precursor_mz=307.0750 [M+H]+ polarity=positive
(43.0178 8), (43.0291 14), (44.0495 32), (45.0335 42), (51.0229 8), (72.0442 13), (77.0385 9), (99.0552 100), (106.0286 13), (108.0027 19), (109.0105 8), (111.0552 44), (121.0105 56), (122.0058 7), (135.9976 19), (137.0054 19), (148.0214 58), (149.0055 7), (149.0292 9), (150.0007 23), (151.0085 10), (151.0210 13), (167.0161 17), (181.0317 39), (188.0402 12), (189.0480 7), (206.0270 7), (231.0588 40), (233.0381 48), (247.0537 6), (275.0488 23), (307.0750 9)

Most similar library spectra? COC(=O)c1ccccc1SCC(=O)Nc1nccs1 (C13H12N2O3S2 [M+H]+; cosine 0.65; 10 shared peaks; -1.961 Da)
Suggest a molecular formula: C14H14N2O4S
Determine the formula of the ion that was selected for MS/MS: C14H15N2O4S+
Can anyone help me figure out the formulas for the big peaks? 233.0381 C11H9N2O2S+, 231.0588 C12H11N2OS+, 181.0317 C9H9O2S+, 148.0214 C8H6NS+, 121.0105 C7H5S+, 111.0552 C5H7N2O+, 99.0552 C4H7N2O+, 45.0335 C2H5O+
Connectivity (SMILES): COC(=O)c1ccccc1SCC(=O)Nc1cc(C)on1
Which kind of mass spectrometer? Orbitrap ID-X, MSn scans merged into one pseudo-MS2
CE: stepped or merged NCE 15/20/40/60
